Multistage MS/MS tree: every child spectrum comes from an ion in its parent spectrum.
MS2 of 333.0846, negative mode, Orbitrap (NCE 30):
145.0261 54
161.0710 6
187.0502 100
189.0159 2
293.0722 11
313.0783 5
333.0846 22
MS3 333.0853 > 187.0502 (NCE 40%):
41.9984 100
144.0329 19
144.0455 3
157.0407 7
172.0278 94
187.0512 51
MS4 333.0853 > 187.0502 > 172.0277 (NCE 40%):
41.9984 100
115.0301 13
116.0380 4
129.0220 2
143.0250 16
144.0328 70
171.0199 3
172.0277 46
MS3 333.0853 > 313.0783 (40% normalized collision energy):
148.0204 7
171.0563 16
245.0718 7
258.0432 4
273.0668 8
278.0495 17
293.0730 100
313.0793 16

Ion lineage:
C17H12F3N2O2- -(C7H5F3)-> C10H7N2O2- -(CH3)-> C9H4N2O2-
C17H12F3N2O2- -(FH)-> C17H11F2N2O2-
- Ionized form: [M-H]-
- Predicted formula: C17H13F3N2O2
- Translate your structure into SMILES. CN1C(=O)Cc2cc(NC(=O)c3ccccc3C(F)(F)F)ccc21
